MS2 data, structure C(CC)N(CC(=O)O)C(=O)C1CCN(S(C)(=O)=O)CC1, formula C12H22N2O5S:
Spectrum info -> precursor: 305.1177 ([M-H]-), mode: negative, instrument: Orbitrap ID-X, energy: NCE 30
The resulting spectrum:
mz_values = { 63.962,78.985,93.996,116.071,120.012,154.123,162.059,188.038,261.127,305.117 };
intensity_values = { 9,100,35,46,12,12,2,13,22,8 };
assignment = ["O2S-","CH3O2S-","CH4NO2S-","C5H10NO2-","C3H6NO2S-","C9H16NO-","C6H12NO2S-","C7H10NO3S-","C11H21N2O3S-","C12H21N2O5S-"]
